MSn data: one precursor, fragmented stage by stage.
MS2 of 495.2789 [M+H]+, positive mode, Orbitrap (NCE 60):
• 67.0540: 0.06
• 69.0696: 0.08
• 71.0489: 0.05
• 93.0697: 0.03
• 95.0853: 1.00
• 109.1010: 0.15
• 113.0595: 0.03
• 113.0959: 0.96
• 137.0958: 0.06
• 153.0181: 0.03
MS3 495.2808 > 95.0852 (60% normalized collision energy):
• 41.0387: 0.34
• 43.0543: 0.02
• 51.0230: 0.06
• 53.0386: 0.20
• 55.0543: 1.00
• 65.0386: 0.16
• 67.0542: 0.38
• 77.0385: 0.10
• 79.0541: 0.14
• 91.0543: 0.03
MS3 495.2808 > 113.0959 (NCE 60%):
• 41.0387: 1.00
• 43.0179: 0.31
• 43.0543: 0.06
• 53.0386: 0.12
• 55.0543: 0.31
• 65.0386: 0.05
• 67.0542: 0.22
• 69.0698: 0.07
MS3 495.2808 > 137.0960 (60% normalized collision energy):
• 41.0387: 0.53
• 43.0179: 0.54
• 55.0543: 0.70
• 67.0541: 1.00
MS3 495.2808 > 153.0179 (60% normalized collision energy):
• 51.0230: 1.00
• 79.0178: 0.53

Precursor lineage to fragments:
C23H43O11+ -(C16H32O11)-> C7H11+
C23H43O11+ -(C16H30O10)-> C7H13O+
C23H43O11+ -(C14H30O10)-> C9H13O+
C23H43O11+ -(C16H38O7)-> C7H5O4+
Q: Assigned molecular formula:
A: C23H42O11
Q: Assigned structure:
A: CCC(C)C(CC(O)CC(=O)O)OC(=O)CC(O)CC(OC1OC(CO)C(O)C1O)C(C)CC
